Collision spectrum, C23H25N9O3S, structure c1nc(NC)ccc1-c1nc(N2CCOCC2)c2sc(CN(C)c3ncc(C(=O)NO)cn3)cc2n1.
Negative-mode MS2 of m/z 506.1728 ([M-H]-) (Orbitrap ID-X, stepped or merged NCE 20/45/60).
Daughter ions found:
506.1716, 999 <C23H24N9O3S-> | 57.9930, 450 <CNO2->
166.0493, 131 | 340.1225, 61 <C17H18N5OS->
282.0817, 45 <C14H12N5S-> | 108.0200, 42 <C4H2N3O->
